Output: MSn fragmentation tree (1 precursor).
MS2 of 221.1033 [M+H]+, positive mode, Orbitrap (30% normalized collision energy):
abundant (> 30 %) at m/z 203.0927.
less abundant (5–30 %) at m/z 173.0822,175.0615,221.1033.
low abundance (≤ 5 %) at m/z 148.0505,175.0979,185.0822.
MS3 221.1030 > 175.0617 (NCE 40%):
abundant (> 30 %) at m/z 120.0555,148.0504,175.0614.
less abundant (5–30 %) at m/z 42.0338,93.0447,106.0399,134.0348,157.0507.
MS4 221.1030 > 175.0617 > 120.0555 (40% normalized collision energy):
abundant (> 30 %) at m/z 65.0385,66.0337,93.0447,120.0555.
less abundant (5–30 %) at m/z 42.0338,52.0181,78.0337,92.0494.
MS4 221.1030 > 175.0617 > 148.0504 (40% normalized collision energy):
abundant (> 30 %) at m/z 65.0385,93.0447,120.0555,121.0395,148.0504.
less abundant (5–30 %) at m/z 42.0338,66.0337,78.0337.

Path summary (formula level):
C10H13N4O2+ -(C2H6O)-> C8H7N4O+ -(C2HNO)-> C6H6N3+
C10H13N4O2+ -(C2H6O)-> C8H7N4O+ -(CHN)-> C7H6N3O+
Neutral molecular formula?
C10H12N4O2
Annotation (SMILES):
n1(C)cc(C(=O)O)c(-c2cnn(CC)c2)n1
